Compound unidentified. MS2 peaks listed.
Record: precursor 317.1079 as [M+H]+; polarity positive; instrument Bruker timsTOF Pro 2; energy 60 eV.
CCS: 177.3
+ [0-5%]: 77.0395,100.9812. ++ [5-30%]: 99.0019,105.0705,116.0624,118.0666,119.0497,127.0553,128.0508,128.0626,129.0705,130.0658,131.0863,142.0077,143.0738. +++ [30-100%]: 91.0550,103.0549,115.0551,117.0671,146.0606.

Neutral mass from [M+H]+: 317.1079 - 1.0073 = 316.1006 Da.
Q: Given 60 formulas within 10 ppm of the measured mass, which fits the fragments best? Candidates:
C12H17FN4O3S +0.3 ppm, 100%
C13H21N2O3PS -1.3 ppm, 100%
C15H16N4O2S +3.9 ppm, 100%
C13H18FN2O4P +5.7 ppm, 100%
Tie-break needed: C15H16N4O2S = C12H17FN4O3S on fragment coverage. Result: C15H16N4O2S (+3.9 ppm, RDBE 10).
How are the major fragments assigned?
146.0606 C9H8NO+, loss of C6H9N3OS
118.0666 C8H8N+, loss of C7H9N3O2S
115.0551 C9H7+, loss of C6H10N4O2S
103.0549 C8H7+, loss of C7H10N4O2S
91.0550 C7H7+, loss of C8H10N4O2S; benzyl/tropylium
Interpreted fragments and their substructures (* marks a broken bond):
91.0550 *Cc1ccccc1*
Taken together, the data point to Cc1nnc(NC(=O)N2CCC3(C2)OCc2ccccc23)s1 (C15H16N4O2S).
